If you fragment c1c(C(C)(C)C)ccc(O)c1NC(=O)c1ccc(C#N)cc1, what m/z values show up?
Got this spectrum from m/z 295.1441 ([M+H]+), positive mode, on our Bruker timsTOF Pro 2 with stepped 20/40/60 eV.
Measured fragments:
++ [5-30%]: 295.145 [C18H19N2O2+]
+++ [30-100%]: 102.034 [C7H4N+] 130.030 [C8H4NO+] 239.082 [C14H11N2O2+]
CCS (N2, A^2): 180.1
